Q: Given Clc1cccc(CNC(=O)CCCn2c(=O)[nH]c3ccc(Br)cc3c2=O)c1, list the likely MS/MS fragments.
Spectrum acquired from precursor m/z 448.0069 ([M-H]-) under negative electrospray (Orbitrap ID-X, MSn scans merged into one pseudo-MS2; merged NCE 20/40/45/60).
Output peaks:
238.9451 999 C8H4BrN2O2-
41.9982 425 CNO-
78.9185 213 Br-
262.9812 130
448.0052 116 C19H16BrClN3O3-
195.9394 31
